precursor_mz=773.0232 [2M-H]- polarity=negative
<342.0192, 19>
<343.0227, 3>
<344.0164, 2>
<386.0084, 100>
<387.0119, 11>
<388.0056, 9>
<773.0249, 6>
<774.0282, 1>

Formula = C13H13ClF3NO5S
Precursor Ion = C26H25Cl2F6N2O10S2-
Instrument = Bruker timsTOF Pro 2
Collision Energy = 20 eV
Ccs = 237.5
